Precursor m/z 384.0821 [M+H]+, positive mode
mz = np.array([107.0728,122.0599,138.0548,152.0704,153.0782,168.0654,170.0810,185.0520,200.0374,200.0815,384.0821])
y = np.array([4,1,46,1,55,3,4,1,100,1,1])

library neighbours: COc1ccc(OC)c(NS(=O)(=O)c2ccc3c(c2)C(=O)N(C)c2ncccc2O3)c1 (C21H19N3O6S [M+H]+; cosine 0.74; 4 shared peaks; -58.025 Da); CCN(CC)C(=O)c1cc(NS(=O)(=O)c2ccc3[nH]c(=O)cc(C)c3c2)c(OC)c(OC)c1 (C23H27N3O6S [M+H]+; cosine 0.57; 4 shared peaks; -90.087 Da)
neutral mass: 383.0751
formula: C16H15F2N3O4S
fragments: 200.0374 C8H10NO3S+; 153.0782 C8H11NO2+; 138.0548 C7H8NO2+; 107.0728 C7H9N+
rdbe: 10
class: Sulfinylbenzimidazoles
smiles: COc1ccnc(C[S+]([O-])c2nc3ccc(OC(F)F)cc3[nH]2)c1OC
name: pantoprazole
instrument: Orbitrap ID-X
collision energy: NCE 20
